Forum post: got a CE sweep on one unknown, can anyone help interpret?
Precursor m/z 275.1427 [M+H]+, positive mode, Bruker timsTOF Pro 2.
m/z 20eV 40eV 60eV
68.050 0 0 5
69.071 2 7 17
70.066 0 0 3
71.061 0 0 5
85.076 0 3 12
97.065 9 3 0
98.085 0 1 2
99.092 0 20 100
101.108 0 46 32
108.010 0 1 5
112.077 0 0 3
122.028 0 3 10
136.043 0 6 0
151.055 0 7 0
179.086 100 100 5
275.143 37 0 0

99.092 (C5H11N2+) becomes the base peak at high energy, while 179.086 (C6H15N2O2S+) holds that role at low energy.
Major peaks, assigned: 179.086 C6H15N2O2S+; 122.028 C3H8NO2S+; 101.108 C5H13N2+; 99.092 C5H11N2+; 69.071 C5H9+
Formula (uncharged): C12H22N2O3S
Structure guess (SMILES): O=S(C)(=O)N1CCCN(C(=O)C2CCCC2)CC1
